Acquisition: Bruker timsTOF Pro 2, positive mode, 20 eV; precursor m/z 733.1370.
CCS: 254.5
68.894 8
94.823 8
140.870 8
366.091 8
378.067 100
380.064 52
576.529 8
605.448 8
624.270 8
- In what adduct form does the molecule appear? [2M+Na]+
- Composition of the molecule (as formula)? C15H18ClN3O3S
